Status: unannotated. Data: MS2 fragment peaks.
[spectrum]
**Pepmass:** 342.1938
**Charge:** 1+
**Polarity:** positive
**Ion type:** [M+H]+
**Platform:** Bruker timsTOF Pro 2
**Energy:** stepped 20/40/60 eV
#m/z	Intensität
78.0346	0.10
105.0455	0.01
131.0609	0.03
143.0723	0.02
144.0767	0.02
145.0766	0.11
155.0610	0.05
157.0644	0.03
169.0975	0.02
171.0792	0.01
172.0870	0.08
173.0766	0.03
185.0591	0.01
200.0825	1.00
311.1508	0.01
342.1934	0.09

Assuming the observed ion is [M+H]+, M is 342.1938 - 1.0073 = 341.1865 Da.
Against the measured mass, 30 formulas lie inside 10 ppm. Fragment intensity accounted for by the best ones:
C10H25ClFN9O +3.1 ppm, 65%
C9H25FN9O2P +3.6 ppm, 85%
C18H23N5O2 +4.0 ppm, 83%
C13H21F2N9 -6.7 ppm, 20%
Candidate C18H23N5O2 preferred (+4.0 ppm, RDBE 10); candidates such as C9H25FN9O2P achieve the same coverage only with more heteroatom kinds.
Product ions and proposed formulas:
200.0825 C11H10N3O+, loss of C7H14N2O
172.0870 C10H10N3+, loss of C8H14N2O2
155.0610 C10H7N2+, loss of C8H17N3O2
78.0346 C5H4N+, loss of C13H20N4O2
Parts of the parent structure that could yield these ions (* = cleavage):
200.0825 *C(=O)c1cnn(-c2ccccn2)c1CC
172.0870 *c1cnn(-c2ccccn2)c1CC
78.0346 *c1ccccn1
With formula C18H23N5O2, the structure that explains the spectrum is CCc1c(C(=O)N2CCCC(C(=O)NC)C2)cnn1-c1ccccn1.
